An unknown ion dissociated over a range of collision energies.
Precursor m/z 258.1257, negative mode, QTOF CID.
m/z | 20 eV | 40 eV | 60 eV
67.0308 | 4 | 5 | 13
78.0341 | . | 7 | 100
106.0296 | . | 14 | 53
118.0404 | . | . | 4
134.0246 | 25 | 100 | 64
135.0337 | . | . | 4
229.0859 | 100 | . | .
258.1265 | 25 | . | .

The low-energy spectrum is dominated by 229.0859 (C12H11N3O2-), the high-energy spectrum by 78.0341 (C5H4N-).
{"adduct": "[M-H]-", "formula": "C14H17N3O2", "smiles": "CCOc1ccc(NC(=O)CCn2cccn2)cc1"}
